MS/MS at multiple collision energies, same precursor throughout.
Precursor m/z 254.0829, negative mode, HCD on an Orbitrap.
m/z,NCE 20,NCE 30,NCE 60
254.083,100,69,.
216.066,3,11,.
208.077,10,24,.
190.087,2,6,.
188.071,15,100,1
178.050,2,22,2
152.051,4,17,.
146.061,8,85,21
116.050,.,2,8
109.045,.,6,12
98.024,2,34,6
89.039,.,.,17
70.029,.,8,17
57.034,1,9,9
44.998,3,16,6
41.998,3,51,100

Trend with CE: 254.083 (C12H13FNO4-) dominant early, 41.998 (CNO-) dominant late.
adduct	[M-H]-
fragments	216.066 C12H10NO3-, 208.077 C11H11FNO2-, 188.071 C11H10NO2-, 146.061 C9H8NO-, 109.045 C7H6F-, 98.024 C4H4NO2-, 89.039 C7H5-, 70.029 C3H4NO-
formula	C12H14FNO4
smiles	Cc1ccc(F)c(C(=O)NCC(C)(O)C(=O)O)c1
